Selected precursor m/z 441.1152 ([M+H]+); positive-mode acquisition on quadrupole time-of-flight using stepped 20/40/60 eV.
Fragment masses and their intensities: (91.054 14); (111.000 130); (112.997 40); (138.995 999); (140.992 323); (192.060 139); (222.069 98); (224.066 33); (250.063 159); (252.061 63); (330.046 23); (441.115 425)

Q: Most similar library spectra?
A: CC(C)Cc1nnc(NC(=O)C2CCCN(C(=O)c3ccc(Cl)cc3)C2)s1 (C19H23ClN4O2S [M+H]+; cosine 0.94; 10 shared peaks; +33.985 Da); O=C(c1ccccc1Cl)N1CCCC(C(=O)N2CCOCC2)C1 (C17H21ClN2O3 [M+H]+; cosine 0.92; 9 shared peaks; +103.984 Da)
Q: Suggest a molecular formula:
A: C22H21ClN4O2S
Q: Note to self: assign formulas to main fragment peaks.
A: 250.063 C13H13ClNO2+, 222.069 C12H13ClNO+, 192.060 C9H10N3S+, 138.995 C7H4ClO+, 111.000 C6H4Cl+
Q: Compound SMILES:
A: O=C(Nc1nnc(Cc2ccccc2)s1)C1CCCN(C(=O)c2ccc(Cl)cc2)C1
Q: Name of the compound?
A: N-(5-benzyl-1,3,4-thiadiazol-2-yl)-1-(4-chlorobenzoyl)piperidine-3-carboxamide
